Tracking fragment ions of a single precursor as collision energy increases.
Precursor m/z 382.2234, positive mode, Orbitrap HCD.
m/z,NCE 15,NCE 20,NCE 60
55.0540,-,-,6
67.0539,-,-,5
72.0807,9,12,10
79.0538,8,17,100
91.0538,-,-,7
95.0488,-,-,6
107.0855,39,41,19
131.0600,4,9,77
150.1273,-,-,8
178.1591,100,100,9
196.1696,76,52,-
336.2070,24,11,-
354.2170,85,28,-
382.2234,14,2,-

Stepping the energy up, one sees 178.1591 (C12H20N+) lose its lead to 79.0538 (C6H7+).
Ionized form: [M+H]+. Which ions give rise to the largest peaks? 196.1696 C12H22NO+; 178.1591 C12H20N+; 107.0855 C8H11+; 79.0538 C6H7+; 72.0807 C4H10N+. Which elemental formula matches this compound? C21H27N5O2. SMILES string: C1CC2CC1CC21CN(C(=O)Cc2ccc(-n3cnnn3)cc2)CC(C)(C)O1.
